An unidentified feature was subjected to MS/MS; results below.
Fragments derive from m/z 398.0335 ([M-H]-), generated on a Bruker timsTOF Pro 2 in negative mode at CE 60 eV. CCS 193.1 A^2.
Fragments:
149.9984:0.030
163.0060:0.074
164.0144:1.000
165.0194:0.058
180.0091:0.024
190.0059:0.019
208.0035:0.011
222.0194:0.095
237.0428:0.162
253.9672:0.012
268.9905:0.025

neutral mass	399.0404
precursor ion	C14H13ClN5O5S-
fragments	237.0428 C11H10ClN2O2-
formula	C14H14ClN5O5S
rdbe	10
groups	ester, aniline nitrogen, sulfonamide, pyridine, aryl chloride
smiles	CCOC(=O)c1c(Cl)c2ncc(S(=O)(=O)Nc3noc(C)n3)cc2n1C
